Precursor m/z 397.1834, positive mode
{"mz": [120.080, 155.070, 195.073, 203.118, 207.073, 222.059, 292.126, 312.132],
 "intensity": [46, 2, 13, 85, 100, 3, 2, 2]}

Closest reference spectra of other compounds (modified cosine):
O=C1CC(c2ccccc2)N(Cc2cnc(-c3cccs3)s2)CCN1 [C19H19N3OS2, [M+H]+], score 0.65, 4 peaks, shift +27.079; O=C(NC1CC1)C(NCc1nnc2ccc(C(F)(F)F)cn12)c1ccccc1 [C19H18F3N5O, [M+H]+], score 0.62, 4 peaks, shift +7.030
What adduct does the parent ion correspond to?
[M+H]+
Formula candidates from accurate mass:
C22H22F2N4O (-0.1 ppm), C19H23F3N4O2 (-3.0 ppm), C17H31ClFN2O3P (+4.1 ppm); 52 CHNOPSFCl formulas within 5 ppm
Molecular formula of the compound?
C22H22F2N4O
Assign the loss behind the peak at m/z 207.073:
C11H14N2O
Proposed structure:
Fc1ccc(F)c(-c2nn(C)cc2CNc2cccc(CN3CCCC3=O)c2)c1
MS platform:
Orbitrap ID-X
Collision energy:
NCE 20
